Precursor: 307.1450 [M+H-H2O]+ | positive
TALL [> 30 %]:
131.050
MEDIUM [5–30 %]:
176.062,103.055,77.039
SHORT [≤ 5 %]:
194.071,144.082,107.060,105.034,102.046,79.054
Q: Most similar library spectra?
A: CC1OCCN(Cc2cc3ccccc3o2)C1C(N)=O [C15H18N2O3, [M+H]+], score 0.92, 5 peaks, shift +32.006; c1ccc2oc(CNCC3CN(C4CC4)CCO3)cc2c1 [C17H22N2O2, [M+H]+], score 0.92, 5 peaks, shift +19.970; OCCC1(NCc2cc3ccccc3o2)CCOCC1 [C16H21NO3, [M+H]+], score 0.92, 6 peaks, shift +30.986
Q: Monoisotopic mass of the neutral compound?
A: 324.1474
Q: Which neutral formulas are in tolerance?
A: C19H20N2O3 (+2.8 ppm), C13H21N6O2P (+5.9 ppm), C15H26ClFO4 (-6.4 ppm); 42 CHNOPSFCl formulas within 10 ppm
Q: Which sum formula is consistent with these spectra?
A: C19H20N2O3
Q: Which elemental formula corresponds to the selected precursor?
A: C19H19N2O2+
Q: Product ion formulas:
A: 131.050 C9H7O+, 105.034 C7H5O+, 103.055 C8H7+, 79.054 C6H7+, 77.039 C6H5+
Q: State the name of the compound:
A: 3-[(1-benzofuran-2-yl)methyl]-1-{[2-(hydroxymethyl)phenyl]methyl}-3-methylurea
Q: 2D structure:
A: CN(Cc1cc2ccccc2o1)C(=O)NCc1ccccc1CO
Q: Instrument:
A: Bruker timsTOF Pro 2
Q: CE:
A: 60 eV
Q: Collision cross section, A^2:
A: 174.4
